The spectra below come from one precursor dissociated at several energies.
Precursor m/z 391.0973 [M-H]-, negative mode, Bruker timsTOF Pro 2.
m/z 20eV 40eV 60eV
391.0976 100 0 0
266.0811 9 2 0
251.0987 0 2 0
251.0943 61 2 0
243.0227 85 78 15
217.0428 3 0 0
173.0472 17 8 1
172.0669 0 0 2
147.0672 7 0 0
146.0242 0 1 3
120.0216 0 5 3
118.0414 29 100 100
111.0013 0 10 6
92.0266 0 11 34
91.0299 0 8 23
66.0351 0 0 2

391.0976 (C21H16ClN4O2-) rules the low-energy spectrum, and 118.0414 (C6H4N3-) rules the high-energy one.
{"formula": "C21H17ClN4O2", "smiles": "O=C(NCc1nnc2ccccn12)c1ccccc1OCc1ccc(Cl)cc1"}
